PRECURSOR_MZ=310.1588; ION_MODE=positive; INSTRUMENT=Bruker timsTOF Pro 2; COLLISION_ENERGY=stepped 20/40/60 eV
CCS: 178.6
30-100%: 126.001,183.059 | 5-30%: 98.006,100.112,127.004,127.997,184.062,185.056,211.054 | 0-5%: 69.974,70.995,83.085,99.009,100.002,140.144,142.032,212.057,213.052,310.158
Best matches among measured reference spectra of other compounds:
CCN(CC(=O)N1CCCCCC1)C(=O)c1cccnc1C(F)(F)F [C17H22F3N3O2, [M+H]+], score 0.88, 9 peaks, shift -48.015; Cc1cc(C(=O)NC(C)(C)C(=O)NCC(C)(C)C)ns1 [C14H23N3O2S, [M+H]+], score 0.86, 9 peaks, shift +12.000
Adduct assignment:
[M+H]+
What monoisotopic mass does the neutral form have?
309.1511
Predicted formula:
C15H23N3O2S
Structure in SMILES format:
Cc1cc(C(=O)NC(C)(C)C(=O)NCC2CCCC2)ns1
